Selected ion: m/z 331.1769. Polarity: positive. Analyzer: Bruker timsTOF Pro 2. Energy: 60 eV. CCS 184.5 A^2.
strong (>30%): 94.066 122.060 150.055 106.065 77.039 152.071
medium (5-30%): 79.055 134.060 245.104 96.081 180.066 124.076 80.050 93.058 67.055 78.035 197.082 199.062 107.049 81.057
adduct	[M+H]+
formula	C17H22N4O3
smiles	CC(C1CC1)n1nccc1NC(=O)c1coc(C2CCOCC2)n1
